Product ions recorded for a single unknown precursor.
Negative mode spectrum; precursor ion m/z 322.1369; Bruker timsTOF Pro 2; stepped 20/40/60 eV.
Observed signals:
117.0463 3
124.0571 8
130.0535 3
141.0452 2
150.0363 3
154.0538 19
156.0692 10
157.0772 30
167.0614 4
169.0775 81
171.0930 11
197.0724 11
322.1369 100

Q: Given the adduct [M-H]-, what is the neutral mass? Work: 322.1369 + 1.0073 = 323.1442 Da.
Elemental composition C19H18FN3O (+2.4 ppm, RDBE 12), picked from 36 formulas within 10 ppm.
Diagnostic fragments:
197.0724 C12H9N2O-, loss of C7H8FN
171.0930 C11H11N2-, loss of C8H6FNO
169.0775 C11H9N2-, loss of C8H8FNO
167.0614 C11H7N2-, loss of C8H10FNO
157.0772 C10H9N2-, loss of C9H8FNO
156.0692 C10H8N2-, loss of C9H9FNO
154.0538 C10H6N2-, loss of C9H11FNO
124.0571 C7H7FN-, loss of C12H10N2O
117.0463 C7H5N2-, loss of C12H12FNO
Identified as Cc1c(F)cccc1NC(=O)Cn1c(C2CC2)nc2ccccc21 (molecular formula C19H18FN3O).
